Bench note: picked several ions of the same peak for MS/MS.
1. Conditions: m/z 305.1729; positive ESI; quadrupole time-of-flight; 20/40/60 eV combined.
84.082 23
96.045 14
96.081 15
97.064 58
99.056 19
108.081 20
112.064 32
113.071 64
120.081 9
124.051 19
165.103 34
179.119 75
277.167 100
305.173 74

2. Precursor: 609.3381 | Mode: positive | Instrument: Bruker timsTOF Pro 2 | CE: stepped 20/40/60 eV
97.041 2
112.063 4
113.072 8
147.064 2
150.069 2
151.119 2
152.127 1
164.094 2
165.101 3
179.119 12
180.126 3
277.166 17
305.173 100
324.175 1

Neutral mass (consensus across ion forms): 304.1656 from 305.1729 as [M+H]+, 304.1654 from 609.3381 as [2M+H]+
- Molecular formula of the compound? C14H20N6O2
- Fragment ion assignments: from the [2M+H]+ precursor, 305.173 C14H21N6O2+, 113.072 C5H9N2O+
- Best-matching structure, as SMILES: Cn1cc(OC2CCCC2NC(=O)Cc2cnnn2C)cn1
